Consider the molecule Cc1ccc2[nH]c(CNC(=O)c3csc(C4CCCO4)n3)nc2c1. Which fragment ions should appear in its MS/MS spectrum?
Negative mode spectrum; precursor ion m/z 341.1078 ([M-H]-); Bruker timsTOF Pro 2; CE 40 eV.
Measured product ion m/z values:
131.062 100 C8H7N2-
154.034 50 C7H8NOS-
158.072 45 C9H8N3-
186.068 38 C10H8N3O-
161.073 25
210.067 21
126.997 15 C4H3N2OS-
341.107 14 C17H17N4O2S-
197.040 14
160.088 9 C9H10N3-
130.034 9
156.057 7 C9H6N3-
Ion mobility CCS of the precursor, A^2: 188.2
